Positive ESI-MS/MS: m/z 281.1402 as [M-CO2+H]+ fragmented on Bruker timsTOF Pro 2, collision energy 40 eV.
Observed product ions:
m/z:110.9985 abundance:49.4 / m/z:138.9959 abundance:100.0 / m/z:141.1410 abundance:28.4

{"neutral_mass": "324.1241", "formula": "C16H21ClN2O3", "precursor_ion": "C15H22ClN2O+", "name": "2-[4-(2-chlorobenzoyl)-1,4-diazepan-1-yl]butanoic acid", "smiles": "CCC(C(=O)O)N1CCCN(C(=O)c2ccccc2Cl)CC1"}
